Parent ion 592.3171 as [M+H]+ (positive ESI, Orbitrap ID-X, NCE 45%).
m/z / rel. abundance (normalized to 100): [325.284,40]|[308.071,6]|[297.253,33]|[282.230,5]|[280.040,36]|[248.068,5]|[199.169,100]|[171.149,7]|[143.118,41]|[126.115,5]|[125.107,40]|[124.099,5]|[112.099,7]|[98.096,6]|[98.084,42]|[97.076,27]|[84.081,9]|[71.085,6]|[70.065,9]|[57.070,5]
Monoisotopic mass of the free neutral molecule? 591.3106. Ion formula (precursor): C32H45F3N3O2S+. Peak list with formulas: 325.284 C19H37N2O2+, 297.253 C17H33N2O2+, 199.169 C12H23O2+, 143.118 C7H15N2O+, 125.107 C7H13N2+, 98.084 C5H10N2+, 97.076 C5H9N2+, 70.065 C4H8N+. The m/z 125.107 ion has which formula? C7H13N2+. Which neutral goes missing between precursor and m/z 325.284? C13H8F3NS. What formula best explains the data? C32H44F3N3O2S. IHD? 11. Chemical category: Phenothiazines. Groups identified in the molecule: ester, tertiary amine, aniline nitrogen, benzene ring, piperazine, trifluoromethyl, long alkyl chain. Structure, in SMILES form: C(CCCC)CCCCC(=O)OCCN1CCN(CCCN2c3ccccc3Sc3ccc(C(F)(F)F)cc32)CC1. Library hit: Fluphenazine decanoate.
